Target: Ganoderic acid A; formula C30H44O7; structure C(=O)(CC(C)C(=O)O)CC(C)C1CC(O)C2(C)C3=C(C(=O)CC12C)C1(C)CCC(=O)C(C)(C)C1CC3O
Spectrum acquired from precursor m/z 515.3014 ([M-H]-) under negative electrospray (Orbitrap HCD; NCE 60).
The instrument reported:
    79.0546  6 [C6H7-]
    85.0651  7 [C5H9O-]
    97.0651  6 [C6H9O-]
    149.0598  20 [C9H9O2-]
    149.0963  9 [C10H13O-]
    151.1120  16 [C10H15O-]
    162.0675  5 [C10H10O2-]
    163.0753  6 [C10H11O2-]
    165.0912  4 [C10H13O2-]
    193.1223  4 [C12H17O2-]
    195.1016  9 [C11H15O3-]
    203.1069  6 [C13H15O2-]
    233.1537  9 [C15H21O2-]
    283.1694  5 [C19H23O2-]
    285.1486  100 [C18H21O3-]
    285.1845  9 [C19H25O2-]
    299.1639  49 [C19H23O3-]
    300.1715  12 [C19H24O3-]
    301.1797  21 [C19H25O3-]
    355.2264  6 [C23H31O3-]
